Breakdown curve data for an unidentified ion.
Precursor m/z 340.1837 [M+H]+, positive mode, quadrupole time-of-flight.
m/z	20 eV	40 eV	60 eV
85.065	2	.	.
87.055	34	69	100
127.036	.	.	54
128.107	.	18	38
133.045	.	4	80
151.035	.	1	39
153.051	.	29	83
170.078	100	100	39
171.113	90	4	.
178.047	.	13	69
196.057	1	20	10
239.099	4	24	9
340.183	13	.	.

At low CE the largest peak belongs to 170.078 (C9H10F2N+); by high CE, 87.055 (C3H7N2O+) is largest.
fragments: 239.099 C12H13F2N2O+; 196.057 C10H8F2NO+; 178.047 C10H6F2N+; 171.113 C8H15N2O2+; 170.078 C9H10F2N+; 153.051 C9H7F2+; 151.035 C9H5F2+; 133.045 C9H6F+
formula: C17H23F2N3O2
name: N-{2-[(5,8-difluoro-1,2,3,4-tetrahydroisoquinoline-2-carbonyl)amino]ethyl}-2,2-dimethylpropanamide
smiles: CC(C)(C)C(=O)NCCNC(=O)N1CCc2c(F)ccc(F)c2C1
